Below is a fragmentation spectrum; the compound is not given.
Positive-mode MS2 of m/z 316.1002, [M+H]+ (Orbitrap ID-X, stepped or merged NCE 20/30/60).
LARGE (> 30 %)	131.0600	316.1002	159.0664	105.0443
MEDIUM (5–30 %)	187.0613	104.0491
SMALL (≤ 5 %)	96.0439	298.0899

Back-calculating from [M+H]+, 316.1002 - 1.0073 yields a neutral mass of 315.0929 Da.
Accurate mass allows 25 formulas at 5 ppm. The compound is C15H11F2N5O (-0.8 ppm, 12 rings plus double bonds).
Annotated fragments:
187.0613 C9H7N4O+, loss of C6H5F2N
159.0664 C8H7N4+, loss of C7H5F2NO
Hit: N-(2,5-DIFLUOROPHENYL)-2-[3-(PYRIDIN-2-YL)-1H-1,2,4-TRIAZOL-5-YL]ACETAMIDE, C15H11F2N5O, O=C(Cc1nc(-c2ccccn2)n[nH]1)Nc1cc(F)ccc1F
